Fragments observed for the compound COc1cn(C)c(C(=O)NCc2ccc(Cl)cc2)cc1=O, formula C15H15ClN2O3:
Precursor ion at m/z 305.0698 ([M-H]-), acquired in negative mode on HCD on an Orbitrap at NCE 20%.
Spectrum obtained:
Tall (> 30 %): m/z 138.0552 [C7H8NO2-], 305.0688 [C15H14ClN2O3-]
Medium (5–30 %): m/z 135.9951, 138.0108 [C7H5ClN-], 166.0056 [C8H5ClNO-]
Short (≤ 5 %): m/z 67.9664, 106.0292 [C6H4NO-], 122.0241 [C6H4NO2-], 123.0319, 182.0448
